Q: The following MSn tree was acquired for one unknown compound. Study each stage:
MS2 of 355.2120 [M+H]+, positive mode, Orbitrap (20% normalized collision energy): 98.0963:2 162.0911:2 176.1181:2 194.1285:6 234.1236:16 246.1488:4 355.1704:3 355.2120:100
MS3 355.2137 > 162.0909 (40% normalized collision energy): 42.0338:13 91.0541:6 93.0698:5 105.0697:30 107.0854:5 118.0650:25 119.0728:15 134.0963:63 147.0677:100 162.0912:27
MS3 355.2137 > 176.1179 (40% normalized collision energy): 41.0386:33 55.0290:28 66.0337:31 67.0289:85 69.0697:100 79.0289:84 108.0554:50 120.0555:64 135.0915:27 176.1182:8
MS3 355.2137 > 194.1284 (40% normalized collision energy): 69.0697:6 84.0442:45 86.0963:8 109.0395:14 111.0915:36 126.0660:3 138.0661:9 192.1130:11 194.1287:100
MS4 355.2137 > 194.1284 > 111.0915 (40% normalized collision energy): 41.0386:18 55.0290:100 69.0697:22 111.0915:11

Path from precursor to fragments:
C20H27N4O2+ -(C10H15N3O)-> C10H12NO+
C20H27N4O2+ -(C10H13NO2)-> C10H14N3+
C20H27N4O2+ -(C10H11NO)-> C10H16N3O+
{"formula": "C20H26N4O2", "name": "N-METHYL-2-[4-METHYL-6-OXO-2-(PIPERIDIN-1-YL)-1,6-DIHYDROPYRIMIDIN-1-YL]-N-(3-METHYLPHENYL)ACETAMIDE", "smiles": "Cc1cccc(N(C)C(=O)Cn2c(N3CCCCC3)nc(C)cc2=O)c1"}
